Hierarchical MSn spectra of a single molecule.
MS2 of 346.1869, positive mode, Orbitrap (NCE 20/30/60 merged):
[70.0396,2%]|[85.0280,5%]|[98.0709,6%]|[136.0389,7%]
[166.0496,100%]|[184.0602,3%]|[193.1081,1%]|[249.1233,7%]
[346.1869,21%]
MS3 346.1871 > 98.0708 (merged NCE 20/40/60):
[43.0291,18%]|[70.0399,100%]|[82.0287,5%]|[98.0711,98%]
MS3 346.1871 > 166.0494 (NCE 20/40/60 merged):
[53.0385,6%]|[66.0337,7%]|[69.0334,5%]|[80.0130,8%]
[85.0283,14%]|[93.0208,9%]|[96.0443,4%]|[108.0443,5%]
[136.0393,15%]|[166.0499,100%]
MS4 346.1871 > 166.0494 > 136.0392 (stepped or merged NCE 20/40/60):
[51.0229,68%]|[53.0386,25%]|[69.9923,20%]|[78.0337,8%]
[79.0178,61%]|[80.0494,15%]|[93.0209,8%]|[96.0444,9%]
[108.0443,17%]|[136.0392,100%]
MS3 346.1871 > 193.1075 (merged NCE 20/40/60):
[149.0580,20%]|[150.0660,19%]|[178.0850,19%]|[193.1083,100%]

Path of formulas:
C17H24N5O3+ -(C13H16N2O3)-> C4H8N3+
C17H24N5O3+ -(C9H16N4)-> C8H8NO3+ -(CH2O)-> C7H6NO2+
C17H24N5O3+ -(C8H11NO2)-> C9H13N4O+
How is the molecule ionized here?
[M+H]+
Top-ranked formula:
C17H23N5O3
Name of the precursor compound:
3-[2-(4-ETHYL-4H-1,2,4-TRIAZOL-3-YL)PIPERIDINE-1-CARBONYL]-2,6-DIMETHOXYPYRIDINE
Which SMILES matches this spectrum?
n1cn(CC)c(C2CCCCN2C(=O)c2ccc(OC)nc2OC)n1
